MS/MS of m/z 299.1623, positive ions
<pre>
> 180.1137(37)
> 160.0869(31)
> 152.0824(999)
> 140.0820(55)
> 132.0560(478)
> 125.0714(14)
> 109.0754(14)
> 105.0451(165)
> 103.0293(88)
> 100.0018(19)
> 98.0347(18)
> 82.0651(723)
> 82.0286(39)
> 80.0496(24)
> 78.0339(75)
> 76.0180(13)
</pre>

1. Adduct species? [M+H]+
2. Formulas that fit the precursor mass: C7H20ClFN10 (+1.8 ppm), C15H18N6O (+2.7 ppm), C13H23N4O2P (-2.8 ppm), C12H22N6OS (-8.6 ppm); 29 CHNOPSFCl formulas within 10 ppm
3. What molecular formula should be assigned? C15H18N6O
4. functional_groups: nitrile, pyridine
5. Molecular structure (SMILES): N#Cc1cccnc1NCCCn1nc2n(c1=O)CCCC2
6. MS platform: Bruker timsTOF Pro 2
7. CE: 60 eV
8. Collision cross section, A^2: 172.3
